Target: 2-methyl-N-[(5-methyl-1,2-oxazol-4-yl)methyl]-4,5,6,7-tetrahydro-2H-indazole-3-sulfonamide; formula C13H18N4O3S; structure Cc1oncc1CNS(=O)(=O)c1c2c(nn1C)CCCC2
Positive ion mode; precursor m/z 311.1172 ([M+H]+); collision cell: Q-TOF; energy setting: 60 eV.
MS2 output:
108.0688:100[C6H8N2+] 121.0767:96[C7H9N2+] 95.0622:38 135.0924:28[C8H11N2+] 137.1079:24[C8H13N2+] 174.0340:19 107.0610:16[C6H7N2+] 94.0657:10 80.0504:9[C5H6N+] 93.0454:8[C5H5N2+] 81.0582:6 216.0805:4[C8H14N3O2S+] 94.0527:3[C5H6N2+] 77.0396:3 111.0559:2[C5H7N2O+] 138.0126:2[C5H4N3S+]
